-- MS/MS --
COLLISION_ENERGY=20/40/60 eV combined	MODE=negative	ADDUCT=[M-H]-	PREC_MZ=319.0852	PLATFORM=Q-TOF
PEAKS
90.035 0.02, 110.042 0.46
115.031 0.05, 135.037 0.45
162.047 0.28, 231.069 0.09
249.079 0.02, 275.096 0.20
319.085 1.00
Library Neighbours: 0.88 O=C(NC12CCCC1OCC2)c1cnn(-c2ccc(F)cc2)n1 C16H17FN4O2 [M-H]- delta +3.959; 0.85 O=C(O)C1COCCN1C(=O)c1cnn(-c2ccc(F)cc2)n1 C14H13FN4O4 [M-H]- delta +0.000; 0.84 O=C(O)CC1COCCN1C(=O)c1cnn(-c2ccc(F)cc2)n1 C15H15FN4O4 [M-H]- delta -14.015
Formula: C14H13FN4O4
Smiles: O=C(O)C1CN(C(=O)c2cnn(-c3ccc(F)cc3)n2)CCO1
